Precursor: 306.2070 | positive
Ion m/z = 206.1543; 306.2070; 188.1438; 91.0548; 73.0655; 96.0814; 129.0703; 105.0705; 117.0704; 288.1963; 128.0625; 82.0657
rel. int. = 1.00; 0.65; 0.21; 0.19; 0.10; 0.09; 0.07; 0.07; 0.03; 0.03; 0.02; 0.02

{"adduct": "[M+H]+", "formula": "C18H27NO3", "diagnostic_ions": "91.0548 = benzyl/tropylium", "smiles": "CC(C)(CO)C(=O)N1CCCC(CO)(Cc2ccccc2)C1", "instrument": "Bruker timsTOF Pro 2", "collision_energy": "20/40/60 eV combined", "ccs": "171.8"}
